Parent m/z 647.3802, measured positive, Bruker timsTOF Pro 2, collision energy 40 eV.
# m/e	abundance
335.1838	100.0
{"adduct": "[2M+Na]+", "formula": "C18H24N4O", "fragments": "335.1838 C18H24N4NaO+"}
